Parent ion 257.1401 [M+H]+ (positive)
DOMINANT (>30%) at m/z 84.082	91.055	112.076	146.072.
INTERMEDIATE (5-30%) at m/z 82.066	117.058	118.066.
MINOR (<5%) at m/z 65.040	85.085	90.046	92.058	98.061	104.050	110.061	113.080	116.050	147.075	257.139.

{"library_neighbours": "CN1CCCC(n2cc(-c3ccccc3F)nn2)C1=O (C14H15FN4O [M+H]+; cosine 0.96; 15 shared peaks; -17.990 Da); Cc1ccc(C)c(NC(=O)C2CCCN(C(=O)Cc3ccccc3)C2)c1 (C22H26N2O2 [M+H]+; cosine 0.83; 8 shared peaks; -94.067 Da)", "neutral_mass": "256.1324", "candidate_formulas": "C14H16N4O (+1.6 ppm), C14H24S2 (+3.4 ppm), C9H16F4N4 (+6.7 ppm), C7H13FN10 (+7.6 ppm), C9H22FN2O3P (-9.3 ppm); 14 CHNOPSFCl formulas within 10 ppm", "formula": "C14H16N4O", "precursor_ion": "C14H17N4O+", "smiles": "CN1CCCC(n2cc(-c3ccccc3)nn2)C1=O", "instrument": "Bruker timsTOF Pro 2", "collision_energy": "40 eV", "ccs": "161.4"}
